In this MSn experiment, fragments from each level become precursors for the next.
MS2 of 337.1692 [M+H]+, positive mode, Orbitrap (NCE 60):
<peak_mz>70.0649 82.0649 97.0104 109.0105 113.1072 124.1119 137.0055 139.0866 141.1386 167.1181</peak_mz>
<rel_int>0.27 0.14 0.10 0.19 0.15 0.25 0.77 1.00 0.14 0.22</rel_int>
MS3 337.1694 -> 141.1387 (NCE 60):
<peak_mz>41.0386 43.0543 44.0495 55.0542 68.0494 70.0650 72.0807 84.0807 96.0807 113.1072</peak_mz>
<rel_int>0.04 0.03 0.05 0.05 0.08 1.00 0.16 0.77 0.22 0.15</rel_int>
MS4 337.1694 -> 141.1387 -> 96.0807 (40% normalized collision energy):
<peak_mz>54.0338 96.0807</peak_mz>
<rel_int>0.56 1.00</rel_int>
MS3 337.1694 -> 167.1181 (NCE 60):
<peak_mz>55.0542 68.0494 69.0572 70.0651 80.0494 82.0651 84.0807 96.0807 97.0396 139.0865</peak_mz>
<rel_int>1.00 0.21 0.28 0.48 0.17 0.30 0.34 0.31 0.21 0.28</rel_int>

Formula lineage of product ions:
C16H25N4O2S+ -(C8H8N2O2S)-> C8H17N2+ -(C2H7N)-> C6H10N+
C16H25N4O2S+ -(C7H10N2OS)-> C9H15N2O+
FORMULA	C16H24N4O2S
SMILES	NC(=O)NC(CC(=O)N1CCC(N2CCCC2)C1)c1cccs1
